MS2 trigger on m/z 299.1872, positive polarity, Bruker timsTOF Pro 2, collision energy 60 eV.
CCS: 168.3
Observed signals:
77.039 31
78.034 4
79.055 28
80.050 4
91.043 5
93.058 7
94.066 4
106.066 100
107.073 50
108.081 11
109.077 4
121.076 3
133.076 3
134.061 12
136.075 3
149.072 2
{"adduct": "[M+H]+", "formula": "C17H22N4O", "fragments": "107.073 C7H9N+; 106.066 C7H8N+; 77.039 C6H5+", "smiles": "Cc1ccc(C(=O)N2CCCC2c2c(C)n[nH]c2C)c(C)n1"}
